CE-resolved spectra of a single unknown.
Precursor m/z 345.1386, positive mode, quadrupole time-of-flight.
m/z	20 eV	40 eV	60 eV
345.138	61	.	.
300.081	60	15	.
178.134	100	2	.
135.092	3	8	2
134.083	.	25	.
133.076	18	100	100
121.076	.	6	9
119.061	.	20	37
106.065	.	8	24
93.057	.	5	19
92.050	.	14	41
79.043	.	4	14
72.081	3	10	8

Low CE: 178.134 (C10H16N3+) most intense. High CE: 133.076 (C8H9N2+) most intense.
Question: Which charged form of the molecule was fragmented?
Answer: [M+H]+
Question: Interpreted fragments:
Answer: 300.081 C15H14N3O2S+; 178.134 C10H16N3+; 133.076 C8H9N2+; 119.061 C7H7N2+; 106.065 C7H8N+; 93.057 C6H7N+; 92.050 C6H6N+; 79.043 C5H5N+
Question: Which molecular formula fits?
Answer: C17H20N4O2S
Question: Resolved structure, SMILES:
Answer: c1ccc(CN(CCN(C)C)S(=O)(=O)c2ccc(C#N)cc2)nc1
Question: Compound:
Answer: 4-cyano-N-[2-(dimethylamino)ethyl]-N-[(pyridin-2-yl)methyl]benzene-1-sulfonamide
